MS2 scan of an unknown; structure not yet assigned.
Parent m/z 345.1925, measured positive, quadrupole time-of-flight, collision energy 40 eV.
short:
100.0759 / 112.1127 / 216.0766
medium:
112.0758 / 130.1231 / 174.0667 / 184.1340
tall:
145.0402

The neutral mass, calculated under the [M+H]+ assumption, is 345.1925 - 1.0073 = 344.1852 Da.
formula_candidates=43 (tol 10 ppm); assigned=C18H24N4O3; error=+1.1 ppm; rdbe=9
Product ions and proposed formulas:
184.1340 C10H18NO2+, loss of C8H7N3O
174.0667 C9H8N3O+, loss of C9H17NO2
145.0402 C8H5N2O+, loss of C10H20N2O2
130.1231 C7H16NO+, loss of C11H9N3O2
112.0758 C6H10NO+, loss of C12H15N3O2
This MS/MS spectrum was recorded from CCN(CC1CCOC1)C(=O)CCNC(=O)c1[nH]nc2ccccc12, which has the formula C18H24N4O3.
